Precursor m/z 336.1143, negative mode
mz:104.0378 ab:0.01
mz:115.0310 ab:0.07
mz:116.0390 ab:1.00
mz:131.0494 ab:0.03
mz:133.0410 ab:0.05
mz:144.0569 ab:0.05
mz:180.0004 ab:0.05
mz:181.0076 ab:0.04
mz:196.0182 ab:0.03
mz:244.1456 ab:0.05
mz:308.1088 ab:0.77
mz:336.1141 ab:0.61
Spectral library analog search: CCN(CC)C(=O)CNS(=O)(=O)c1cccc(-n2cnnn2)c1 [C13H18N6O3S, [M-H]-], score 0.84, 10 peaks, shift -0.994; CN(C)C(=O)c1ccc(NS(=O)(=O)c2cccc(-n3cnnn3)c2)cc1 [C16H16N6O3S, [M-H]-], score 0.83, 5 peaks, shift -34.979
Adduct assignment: [M-H]-
Formula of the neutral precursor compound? C14H19N5O3S
Functional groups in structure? sulfonamide, benzene ring
Enter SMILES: CC1CC(CNS(=O)(=O)c2cccc(-n3cnnn3)c2)CCO1
Library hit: N-[(2-methyloxan-4-yl)methyl]-3-(1H-1,2,3,4-tetrazol-1-yl)benzene-1-sulfonamide
Instrument: Bruker timsTOF Pro 2
Collision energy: 20/40/60 eV combined
CCS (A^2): 181.1
